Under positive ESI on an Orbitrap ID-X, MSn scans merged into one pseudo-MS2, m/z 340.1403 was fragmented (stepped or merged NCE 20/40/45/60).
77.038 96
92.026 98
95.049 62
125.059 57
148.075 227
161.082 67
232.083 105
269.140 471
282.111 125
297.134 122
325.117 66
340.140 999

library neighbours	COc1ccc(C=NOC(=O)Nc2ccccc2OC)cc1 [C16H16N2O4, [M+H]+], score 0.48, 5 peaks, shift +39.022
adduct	[M+H]+
neutral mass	339.1331
formula	C17H17N5O3
fragments	325.117 C16H15N5O3+, 232.083 C10H10N5O2+, 95.049 C6H7O+, 92.026 C6H4O+, 77.038 C6H5+
smiles	n1(-c2cccc(OC)c2)c(C)c(C)n2c3c(=O)[nH]c(=O)n(C)c3nc12
